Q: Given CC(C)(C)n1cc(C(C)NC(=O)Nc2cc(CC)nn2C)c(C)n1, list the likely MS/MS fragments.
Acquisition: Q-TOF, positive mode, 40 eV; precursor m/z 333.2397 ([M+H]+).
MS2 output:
strong (>30%): 152.0827 126.1034 109.0766
medium (5-30%): 169.1091 124.0512 98.0713
weak (<5%): 83.0607
